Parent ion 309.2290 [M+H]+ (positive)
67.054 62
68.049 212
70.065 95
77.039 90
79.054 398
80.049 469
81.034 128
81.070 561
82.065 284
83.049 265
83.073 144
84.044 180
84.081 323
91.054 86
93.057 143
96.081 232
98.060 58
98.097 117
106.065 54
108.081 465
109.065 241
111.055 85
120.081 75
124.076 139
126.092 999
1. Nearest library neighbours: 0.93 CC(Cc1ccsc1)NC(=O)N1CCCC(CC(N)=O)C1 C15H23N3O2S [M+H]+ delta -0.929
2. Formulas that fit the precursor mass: C16H28N4O2 (+1.6 ppm), C14H33N2O3P (-3.8 ppm), C11H29ClN8 (+4.4 ppm), C9H25FN10O (+6.6 ppm), C14H27F3N4 (+9.5 ppm); 10 CHNOPSFCl formulas within 10 ppm
3. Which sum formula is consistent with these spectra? C16H28N4O2
4. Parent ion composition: C16H29N4O2+
5. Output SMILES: CC(C)CNC(=O)N1CCCC(CC(=O)NCC(C)C#N)C1
6. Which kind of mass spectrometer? Bruker timsTOF Pro 2
7. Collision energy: 60 eV
8. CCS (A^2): 177.4
